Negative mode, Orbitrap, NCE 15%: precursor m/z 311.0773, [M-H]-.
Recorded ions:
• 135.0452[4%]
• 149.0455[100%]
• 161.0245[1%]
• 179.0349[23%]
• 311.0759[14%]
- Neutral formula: C14H16O8
- Substructures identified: carboxylic acid; ester; phenol; alcohol; benzene ring
- Structural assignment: CC(O)(C(=O)O)C(O)COC(=O)C=Cc1ccc(O)c(O)c1
- Assigned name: 4-[(E)-3-(3,4-dihydroxyphenyl)prop-2-enoyl]oxy-2,3-dihydroxy-2-methylbutanoic acid
- Anyone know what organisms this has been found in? Bidens pilosa
